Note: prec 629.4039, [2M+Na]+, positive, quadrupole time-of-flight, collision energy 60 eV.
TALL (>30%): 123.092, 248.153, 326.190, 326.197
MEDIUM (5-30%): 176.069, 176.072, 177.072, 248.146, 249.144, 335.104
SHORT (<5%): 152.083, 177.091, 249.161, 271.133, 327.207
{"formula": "C16H25N5O", "fragments": "248.153 C12H18N5O+; 152.083 C7H10N3O+; 123.092 C7H11N2+", "rdbe": "7", "smiles": "Cc1n[nH]c(C)c1CCNC(=O)c1cc(C)n(C(C)(C)C)n1"}
